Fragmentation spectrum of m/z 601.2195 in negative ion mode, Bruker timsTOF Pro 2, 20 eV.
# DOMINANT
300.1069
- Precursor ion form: [2M-H]-
- Monoisotopic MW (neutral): 301.1136
- Best-fit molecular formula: C17H19NO2S
